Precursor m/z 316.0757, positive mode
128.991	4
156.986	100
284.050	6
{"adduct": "[M+H]+", "neutral_mass": "315.0674", "formula": "C14H15ClFNO4", "fragments": "284.050 C13H12ClFNO3+, 156.986 C7H3ClFO+, 128.991 C6H3ClF+", "smiles": "COCC1(C(=O)O)CCCN1C(=O)c1c(F)cccc1Cl", "instrument": "Bruker timsTOF Pro 2", "collision_energy": "40 eV", "ccs": "159.6"}
